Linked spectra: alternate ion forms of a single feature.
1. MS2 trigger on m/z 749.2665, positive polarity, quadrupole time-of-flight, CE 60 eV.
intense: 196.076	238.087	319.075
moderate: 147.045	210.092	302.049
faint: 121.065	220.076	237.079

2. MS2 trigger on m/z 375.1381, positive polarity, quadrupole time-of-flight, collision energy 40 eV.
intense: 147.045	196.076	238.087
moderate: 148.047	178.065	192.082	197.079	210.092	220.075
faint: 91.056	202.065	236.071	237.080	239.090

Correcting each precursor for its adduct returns 374.1296 from 749.2665 as [2M+H]+; 374.1308 from 375.1381 as [M+H]+.
Elemental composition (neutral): C19H22N2O4S
Major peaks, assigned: from the [M+H]+ precursor, 238.087 C15H12NO2+, 210.092 C14H12NO+, 196.076 C13H10NO+, 178.065 C13H8N+, 147.045 C9H7O2+
Which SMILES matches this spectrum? O=S(=O)(NC(C)(C)C)c1cccc(NC(=O)c2ccc3c(c2)CCO3)c1
